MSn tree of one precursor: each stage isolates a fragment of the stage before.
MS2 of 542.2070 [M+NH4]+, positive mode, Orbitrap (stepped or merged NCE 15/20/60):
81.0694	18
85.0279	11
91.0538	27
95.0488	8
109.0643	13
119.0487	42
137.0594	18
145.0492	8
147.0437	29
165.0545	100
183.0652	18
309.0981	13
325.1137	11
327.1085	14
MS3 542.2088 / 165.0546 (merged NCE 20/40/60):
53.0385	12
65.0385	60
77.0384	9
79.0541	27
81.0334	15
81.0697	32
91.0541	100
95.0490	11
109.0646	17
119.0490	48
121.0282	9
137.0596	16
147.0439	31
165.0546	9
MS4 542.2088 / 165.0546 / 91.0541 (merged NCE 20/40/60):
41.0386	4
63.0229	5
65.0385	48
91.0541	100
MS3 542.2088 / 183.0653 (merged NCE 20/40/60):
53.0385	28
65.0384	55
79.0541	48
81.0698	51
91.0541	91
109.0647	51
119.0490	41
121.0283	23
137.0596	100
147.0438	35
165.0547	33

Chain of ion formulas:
C21H36NO15+, minus C12H27NO12 gives C9H9O3+, minus C2H2O3 gives C7H7+
C21H36NO15+, minus C12H25NO11 gives C9H11O4+
Q: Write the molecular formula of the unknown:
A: C21H32O15
Q: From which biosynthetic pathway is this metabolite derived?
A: Terpenoids; Monoterpenoids
Q: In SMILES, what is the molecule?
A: OCC1OC(OCC2OC(OC3OC=CC4C(O)C5OC5(CO)C34)C(O)C(O)C2O)C(O)C(O)C1O
Q: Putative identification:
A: Rehmannioside A
Q: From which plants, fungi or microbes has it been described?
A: Rehmannia glutinosa
